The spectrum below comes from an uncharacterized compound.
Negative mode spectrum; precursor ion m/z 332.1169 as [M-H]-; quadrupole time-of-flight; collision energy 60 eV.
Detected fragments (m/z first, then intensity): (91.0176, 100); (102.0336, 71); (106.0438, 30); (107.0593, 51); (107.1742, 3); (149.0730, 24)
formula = C17H20ClN3O2
smiles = CC1Cc2c(C(=O)N(C)Cc3ccc(Cl)cc3)n[nH]c2C(C)O1
